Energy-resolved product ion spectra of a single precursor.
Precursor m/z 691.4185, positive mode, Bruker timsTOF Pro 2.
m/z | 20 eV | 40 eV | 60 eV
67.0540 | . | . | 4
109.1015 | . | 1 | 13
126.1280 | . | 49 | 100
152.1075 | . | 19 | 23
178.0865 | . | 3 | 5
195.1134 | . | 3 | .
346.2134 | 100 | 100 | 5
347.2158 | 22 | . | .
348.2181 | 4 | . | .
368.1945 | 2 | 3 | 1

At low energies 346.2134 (C19H28N3O3+) dominates the spectrum; 126.1280 (C8H16N+) does so at high energies.
Question: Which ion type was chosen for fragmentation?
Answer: [2M+H]+
Question: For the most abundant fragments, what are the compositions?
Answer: 346.2134 C19H28N3O3+; 152.1075 C9H14NO+; 126.1280 C8H16N+; 109.1015 C8H13+
Question: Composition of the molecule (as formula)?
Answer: C19H27N3O3
Question: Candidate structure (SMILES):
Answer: c1(NC(=O)COC)cccc(CNC(=O)N2CCCC3CCCC32)c1
Question: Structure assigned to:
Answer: N-{[3-(2-methoxyacetamido)phenyl]methyl}-octahydro-1H-cyclopenta[b]pyridine-1-carboxamide
